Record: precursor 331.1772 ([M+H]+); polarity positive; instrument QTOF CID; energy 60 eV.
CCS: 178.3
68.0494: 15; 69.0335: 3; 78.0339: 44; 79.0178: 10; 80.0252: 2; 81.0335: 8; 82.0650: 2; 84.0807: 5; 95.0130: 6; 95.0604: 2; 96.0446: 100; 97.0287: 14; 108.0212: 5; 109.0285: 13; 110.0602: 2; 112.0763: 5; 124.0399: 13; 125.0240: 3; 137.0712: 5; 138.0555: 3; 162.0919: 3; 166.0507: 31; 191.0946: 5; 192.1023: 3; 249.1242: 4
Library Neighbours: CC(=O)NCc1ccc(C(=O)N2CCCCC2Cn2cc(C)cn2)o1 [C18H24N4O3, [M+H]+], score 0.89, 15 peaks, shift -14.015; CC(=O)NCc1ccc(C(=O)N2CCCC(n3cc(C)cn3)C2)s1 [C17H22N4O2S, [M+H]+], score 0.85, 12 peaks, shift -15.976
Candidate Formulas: C17H22N4O3 (+2.2 ppm), C16H27ClN2O3 (-3.3 ppm), C12H28FN2O5P (-6.2 ppm); 39 CHNOPSFCl formulas within 10 ppm
Formula: C17H22N4O3
Precursor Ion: C17H23N4O3+
Fragments: 166.0507 C8H8NO3+, 97.0287 C5H5O2+, 96.0446 C5H6NO+, 78.0339 C5H4N+, 68.0494 C4H6N+
Groups: amide, pyrrolidine, furan, pyrazole
Smiles: O=C(C)NCc1ccc(C(=O)N2CCCC2Cn2cc(C)cn2)o1
